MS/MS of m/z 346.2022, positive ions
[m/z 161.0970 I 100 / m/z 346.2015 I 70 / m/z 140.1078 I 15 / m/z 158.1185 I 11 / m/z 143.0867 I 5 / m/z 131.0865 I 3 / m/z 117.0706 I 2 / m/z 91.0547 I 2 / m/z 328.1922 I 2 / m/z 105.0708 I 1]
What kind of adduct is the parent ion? [M+H]+
Possible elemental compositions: C21H23N5 (-1.2 ppm), C10H28FN7O3S (-2.6 ppm), C20H27NO4 (+2.7 ppm), C20H28ClN3 (-6.5 ppm), C17H29ClFN3O (-9.8 ppm); 28 CHNOPSFCl formulas within 10 ppm
Give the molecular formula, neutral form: C20H27NO4
Major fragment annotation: 161.0970 C11H13O+; 158.1185 C8H16NO2+; 140.1078 C8H14NO+
Can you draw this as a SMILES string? OC(=O)CCC1CCCN(C(=O)C2(c3ccccc3)CCOCC2)C1
Instrument: Bruker timsTOF Pro 2
Which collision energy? 20 eV
CCS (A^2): 177.9
